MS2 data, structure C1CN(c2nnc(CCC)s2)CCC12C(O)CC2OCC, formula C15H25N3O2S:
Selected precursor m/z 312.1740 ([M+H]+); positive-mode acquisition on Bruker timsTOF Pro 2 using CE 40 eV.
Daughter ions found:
over 30%	127.0334 / 156.0598 / 240.1172
5 to 30%	144.0601 / 222.1068 / 238.1391 / 248.1231 / 266.1329 / 268.1491 / 312.1754
up to 5%	105.0709 / 210.1063
Collision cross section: 174.8
